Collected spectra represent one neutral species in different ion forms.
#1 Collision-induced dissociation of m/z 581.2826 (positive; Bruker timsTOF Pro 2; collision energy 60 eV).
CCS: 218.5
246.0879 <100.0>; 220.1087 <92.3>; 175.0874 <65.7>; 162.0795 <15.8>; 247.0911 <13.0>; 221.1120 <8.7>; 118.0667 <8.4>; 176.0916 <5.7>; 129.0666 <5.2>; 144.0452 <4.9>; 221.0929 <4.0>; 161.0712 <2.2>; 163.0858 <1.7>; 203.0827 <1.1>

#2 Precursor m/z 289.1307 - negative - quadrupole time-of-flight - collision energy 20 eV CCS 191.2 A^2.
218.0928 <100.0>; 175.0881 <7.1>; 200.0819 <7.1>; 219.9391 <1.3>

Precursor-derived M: 290.1377 from 581.2826 as [2M+H]+; 290.1380 from 289.1307 as [M-H]-.
Formula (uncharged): C14H18N4O3. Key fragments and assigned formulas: from the [M-H]- precursor, 218.0928 C11H12N3O2-; 200.0819 C11H10N3O-; 175.0881 C10H11N2O-. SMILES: CCNC(=O)NC(=O)CNc1cccc2c1CN(C)C2=O. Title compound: 3-ethyl-1-{2-[(2-methyl-1-oxo-2,3-dihydro-1H-isoindol-4-yl)amino]acetyl}urea.
